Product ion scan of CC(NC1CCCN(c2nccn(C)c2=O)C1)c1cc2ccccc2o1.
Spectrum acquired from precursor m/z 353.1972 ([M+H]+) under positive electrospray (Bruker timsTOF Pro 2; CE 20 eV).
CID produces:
- S > 30 %: 145.065 [C10H9O+]
- M 5–30 %: 192.114 [C10H14N3O+] 209.140 [C10H17N4O+] 353.198 [C20H25N4O2+]
Ion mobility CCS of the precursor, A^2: 185.9
